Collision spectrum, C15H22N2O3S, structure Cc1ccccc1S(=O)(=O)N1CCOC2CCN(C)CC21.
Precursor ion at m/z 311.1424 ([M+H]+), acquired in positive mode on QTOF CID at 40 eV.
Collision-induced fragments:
91.0546 100
96.0814 78
311.1432 63
83.0733 49
137.1079 46
155.1188 44
198.0588 40
155.0167 40
82.0660 36
112.0761 33
125.1077 31
98.0971 23
94.0655 19
156.1261 18
98.0601 13
97.0888 12
